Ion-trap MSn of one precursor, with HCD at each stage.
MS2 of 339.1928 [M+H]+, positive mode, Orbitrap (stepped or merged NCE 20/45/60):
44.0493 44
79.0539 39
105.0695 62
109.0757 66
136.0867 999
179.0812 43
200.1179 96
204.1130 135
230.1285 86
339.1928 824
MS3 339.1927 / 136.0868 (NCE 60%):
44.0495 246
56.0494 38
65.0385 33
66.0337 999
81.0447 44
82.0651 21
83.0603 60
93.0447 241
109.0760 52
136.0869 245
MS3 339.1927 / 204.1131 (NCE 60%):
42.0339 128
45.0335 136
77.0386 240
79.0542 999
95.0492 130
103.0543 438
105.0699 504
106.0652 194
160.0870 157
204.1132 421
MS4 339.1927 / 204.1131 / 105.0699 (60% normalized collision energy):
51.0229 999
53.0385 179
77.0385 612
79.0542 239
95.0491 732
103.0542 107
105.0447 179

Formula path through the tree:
C18H23N6O+, minus C11H13N3O gives C7H10N3+
C18H23N6O+, minus C7H9N3 gives C11H14N3O+
Q: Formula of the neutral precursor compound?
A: C18H22N6O
Q: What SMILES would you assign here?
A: Cc1cncnc1N1CCN(C(=O)c2cc3c(nn2)CCCC3)CC1
